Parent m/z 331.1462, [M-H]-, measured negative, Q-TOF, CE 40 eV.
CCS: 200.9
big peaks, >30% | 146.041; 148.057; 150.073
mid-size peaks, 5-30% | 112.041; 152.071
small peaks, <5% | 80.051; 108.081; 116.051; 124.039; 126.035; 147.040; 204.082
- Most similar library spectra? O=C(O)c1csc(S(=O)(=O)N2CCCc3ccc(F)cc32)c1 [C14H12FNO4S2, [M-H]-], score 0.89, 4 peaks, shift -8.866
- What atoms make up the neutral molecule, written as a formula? C18H21FN2O3
- Putative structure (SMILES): O=C(O)C1CCC(C(=O)N2CCCc3cc(F)ccc32)N1C1CC1
